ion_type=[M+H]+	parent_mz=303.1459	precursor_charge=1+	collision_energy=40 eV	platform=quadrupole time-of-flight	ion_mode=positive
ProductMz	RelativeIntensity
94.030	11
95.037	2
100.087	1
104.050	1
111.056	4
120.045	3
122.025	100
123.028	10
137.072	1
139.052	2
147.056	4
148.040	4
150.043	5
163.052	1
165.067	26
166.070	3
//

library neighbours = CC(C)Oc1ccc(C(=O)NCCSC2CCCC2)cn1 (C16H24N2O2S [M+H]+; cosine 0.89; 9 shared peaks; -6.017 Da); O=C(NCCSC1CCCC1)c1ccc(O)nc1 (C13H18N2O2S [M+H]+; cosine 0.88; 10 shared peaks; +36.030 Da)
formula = C15H18N4O3
precursor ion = C15H19N4O3+
fragments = 165.067 C8H9N2O2+; 150.043 C7H6N2O2+; 122.025 C6H4NO2+; 111.056 C5H7N2O+; 94.030 C5H4NO+
rdbe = 9
smiles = Cc1noc(C(C)NC(=O)c2ccc(OCC3CC3)nc2)n1
name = 6-(cyclopropylmethoxy)-N-[1-(3-methyl-1,2,4-oxadiazol-5-yl)ethyl]pyridine-3-carboxamide
